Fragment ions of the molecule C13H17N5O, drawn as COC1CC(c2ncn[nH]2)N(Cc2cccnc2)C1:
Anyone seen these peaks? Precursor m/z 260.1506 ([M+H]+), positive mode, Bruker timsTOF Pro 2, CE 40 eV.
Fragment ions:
Peak m/z | abundance
--- | ---
92.0503 | 100
135.0671 | 32
159.0922 | 31
191.1188 | 15
94.0658 | 13
167.0935 | 6
108.0560 | 5
98.0608 | 3
120.0564 | 2
Ion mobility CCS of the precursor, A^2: 157.0
